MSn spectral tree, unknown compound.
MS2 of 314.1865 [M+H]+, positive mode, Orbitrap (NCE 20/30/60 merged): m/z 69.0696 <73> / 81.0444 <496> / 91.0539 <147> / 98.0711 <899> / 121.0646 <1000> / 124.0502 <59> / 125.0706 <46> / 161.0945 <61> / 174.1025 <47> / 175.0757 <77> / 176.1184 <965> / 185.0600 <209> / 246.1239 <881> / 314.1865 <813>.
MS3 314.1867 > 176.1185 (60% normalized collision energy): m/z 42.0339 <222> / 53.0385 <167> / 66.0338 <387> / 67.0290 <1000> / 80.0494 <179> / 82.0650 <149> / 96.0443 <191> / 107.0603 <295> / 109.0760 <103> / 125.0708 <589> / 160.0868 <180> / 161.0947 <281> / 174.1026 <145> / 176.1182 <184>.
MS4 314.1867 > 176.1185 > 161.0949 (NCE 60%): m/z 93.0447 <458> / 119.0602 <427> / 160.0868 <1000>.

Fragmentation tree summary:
C18H24N3O2+ -(C8H10O2)-> C10H14N3+ -(CH3)-> C9H11N3+
1. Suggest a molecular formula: C18H23N3O2
2. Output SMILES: COc1cccc(CC(=O)Nc2cnn(C3CCCC3)c2C)c1
